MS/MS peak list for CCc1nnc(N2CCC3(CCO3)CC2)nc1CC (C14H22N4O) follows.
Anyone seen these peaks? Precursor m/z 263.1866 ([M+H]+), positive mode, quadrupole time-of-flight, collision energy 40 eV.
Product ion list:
83.061,3%;110.072,3% <C5H8N3+>;123.080,3%;138.103,10% <C7H12N3+>;153.114,6% <C7H13N4+>;165.114,100% <C8H13N4+>;217.145,3% <C12H17N4+>;263.187,3% <C14H23N4O+>
